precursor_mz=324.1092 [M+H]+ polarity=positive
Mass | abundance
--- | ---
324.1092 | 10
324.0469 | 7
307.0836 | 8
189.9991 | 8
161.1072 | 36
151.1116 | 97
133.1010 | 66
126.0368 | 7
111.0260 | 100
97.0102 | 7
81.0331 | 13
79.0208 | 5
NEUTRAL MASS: 323.1014
FORMULA: C16H21NO2S2
SMILES: Cc1cc(C)c(C)c(S(=O)(=O)NCCc2ccsc2)c1C
INSTRUMENT: Orbitrap ID-X
COLLISION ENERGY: NCE 20
